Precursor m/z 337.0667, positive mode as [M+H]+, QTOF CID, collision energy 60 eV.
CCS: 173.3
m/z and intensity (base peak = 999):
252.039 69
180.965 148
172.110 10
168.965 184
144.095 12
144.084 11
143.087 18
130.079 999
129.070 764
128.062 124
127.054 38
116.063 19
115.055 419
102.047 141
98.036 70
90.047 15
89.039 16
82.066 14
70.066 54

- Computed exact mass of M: 336.0586
- Which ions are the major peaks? 180.965 C8H6Br+, 168.965 C7H6Br+, 130.079 C10H10+, 129.070 C10H9+, 128.062 C10H8+, 115.055 C9H7+, 102.047 C8H6+, 98.036 C3H4N3O+
- Assigned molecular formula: C14H17BrN4O
- List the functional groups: tertiary amine, benzene ring, piperidine, aryl bromide
- Structure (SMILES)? O=c1nc(CN2CCC(c3ccccc3Br)CC2)[nH][nH]1
